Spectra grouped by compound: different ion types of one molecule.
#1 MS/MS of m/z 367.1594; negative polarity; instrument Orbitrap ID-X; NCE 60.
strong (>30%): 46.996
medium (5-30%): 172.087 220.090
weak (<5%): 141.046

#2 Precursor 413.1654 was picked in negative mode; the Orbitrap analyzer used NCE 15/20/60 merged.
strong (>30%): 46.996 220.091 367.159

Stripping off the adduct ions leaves 368.1667 from 367.1594 as [M-H]-, 368.1672 from 413.1654 as [M+HCOO]-.
{"formula": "C20H24N4OS", "fragments": "from the [M-H]- precursor, 220.090 C11H14N3S-, 172.087 C10H10N3-, 141.046 C9H5N2-, 46.996 CH3S-", "smiles": "CSCCC(NC(=O)NCCc1ccccc1)c1nc2ccccc2[nH]1"}
